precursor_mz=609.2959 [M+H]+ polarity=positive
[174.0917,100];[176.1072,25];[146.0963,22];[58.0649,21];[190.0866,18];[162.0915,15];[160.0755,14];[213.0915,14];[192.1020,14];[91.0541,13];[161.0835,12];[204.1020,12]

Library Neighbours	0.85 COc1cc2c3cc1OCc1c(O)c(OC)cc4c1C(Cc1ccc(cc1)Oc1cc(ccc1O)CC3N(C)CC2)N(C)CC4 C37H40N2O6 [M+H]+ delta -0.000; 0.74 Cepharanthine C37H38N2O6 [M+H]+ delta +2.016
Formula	C37H40N2O6
Fragments	91.0541 C7H7+; 58.0649 C3H8N+
Class	Lignans, neolignans and related compounds
Smiles	C1Cc2cc(OC)c(OC)c3c2C(Cc2ccc(O)c(c2)Oc2ccc(cc2)CC2c4cc(c(OC)cc4CCN2C)O3)N1C
Name	Berbamine
Main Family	Berberidaceae
Instrument	Orbitrap ID-X
Collision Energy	60% (normalized)
